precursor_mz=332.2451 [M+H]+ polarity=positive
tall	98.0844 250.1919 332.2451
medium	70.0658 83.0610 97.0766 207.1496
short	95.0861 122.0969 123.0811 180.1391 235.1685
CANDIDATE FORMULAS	C18H29N5O (+1.9 ppm), C18H37NS2 (+3.3 ppm), C17H34ClN3O (-3.7 ppm), C13H29F4N5 (+5.8 ppm), C15H33N5OS (-8.3 ppm); 9 CHNOPSFCl formulas within 10 ppm
FORMULA	C18H29N5O
SMILES	CN1CCN(CCCC2(C#N)CCOCC2)CC1c1nccn1C
INSTRUMENT	Bruker timsTOF Pro 2
COLLISION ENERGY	20/40/60 eV combined
CCS	179.9
